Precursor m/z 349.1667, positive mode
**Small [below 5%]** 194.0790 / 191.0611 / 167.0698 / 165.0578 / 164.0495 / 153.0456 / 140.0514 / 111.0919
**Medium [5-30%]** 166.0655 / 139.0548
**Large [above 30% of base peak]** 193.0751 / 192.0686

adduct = [M+H]+
formula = C20H20N4O2
smiles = CC1CC(=O)NCCN1C(=O)c1cccc(Nc2ccc(C#N)cc2)c1
instrument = Bruker timsTOF Pro 2
collision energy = 60 eV
ccs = 189.7
